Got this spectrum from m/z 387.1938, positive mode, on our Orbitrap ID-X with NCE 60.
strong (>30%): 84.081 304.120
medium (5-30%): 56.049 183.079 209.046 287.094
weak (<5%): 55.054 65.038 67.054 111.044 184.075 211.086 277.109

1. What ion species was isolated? [M+H]+
2. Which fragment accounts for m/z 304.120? C17H14N5O+
3. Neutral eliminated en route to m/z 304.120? C5H9N
4. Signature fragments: 84.081 = tetrahydropyridinium (piperidine type)
5. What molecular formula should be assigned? C22H22N6O
6. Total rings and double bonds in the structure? 15
7. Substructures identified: secondary amine; benzene ring; piperidine; pyrazole; pyrimidine
8. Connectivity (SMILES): Nc1ncnc2c1c(-c1ccc(Oc3ccccc3)cc1)nn2C1CCCNC1
9. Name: Btk inhibitor 1
